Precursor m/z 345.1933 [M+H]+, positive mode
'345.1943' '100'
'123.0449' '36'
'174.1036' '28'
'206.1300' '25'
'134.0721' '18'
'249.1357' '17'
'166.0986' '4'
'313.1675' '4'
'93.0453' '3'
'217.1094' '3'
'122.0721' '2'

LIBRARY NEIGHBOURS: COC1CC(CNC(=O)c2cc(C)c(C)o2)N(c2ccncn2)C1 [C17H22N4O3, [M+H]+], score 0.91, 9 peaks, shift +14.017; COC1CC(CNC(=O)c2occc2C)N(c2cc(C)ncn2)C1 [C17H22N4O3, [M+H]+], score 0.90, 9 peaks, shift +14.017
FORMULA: C18H24N4O3
GROUPS: amide, methoxy, pyrrolidine, furan, pyrimidine
NAME: N-{[(2S,4S)-4-methoxy-1-(6-methylpyrimidin-4-yl)pyrrolidin-2-yl]methyl}-4,5-dimethylfuran-2-carboxamide
SMILES: COC1CC(CNC(=O)c2cc(C)c(C)o2)N(c2cc(C)ncn2)C1
INSTRUMENT: Bruker timsTOF Pro 2
COLLISION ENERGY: stepped 20/40/60 eV
CCS: 186.0
